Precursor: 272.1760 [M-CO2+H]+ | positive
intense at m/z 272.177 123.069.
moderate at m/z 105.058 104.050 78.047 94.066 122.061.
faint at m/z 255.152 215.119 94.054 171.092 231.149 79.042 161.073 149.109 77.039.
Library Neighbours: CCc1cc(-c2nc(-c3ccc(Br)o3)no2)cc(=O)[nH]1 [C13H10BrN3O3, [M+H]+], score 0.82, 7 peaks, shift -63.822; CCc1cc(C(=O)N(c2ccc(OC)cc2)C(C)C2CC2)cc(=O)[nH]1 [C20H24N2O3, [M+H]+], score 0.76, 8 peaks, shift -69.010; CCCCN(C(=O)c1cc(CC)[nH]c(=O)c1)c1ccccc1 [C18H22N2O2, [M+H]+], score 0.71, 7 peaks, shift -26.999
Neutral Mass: 315.1583
Formula: C17H21N3O3
Groups: amide, pyridine
Smiles: Cc1cc(CNC(=O)c2noc3c2CC(C)(C)CC3)cc(=O)[nH]1
Instrument: Bruker timsTOF Pro 2
Collision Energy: stepped 20/40/60 eV
Ccs: 170.9
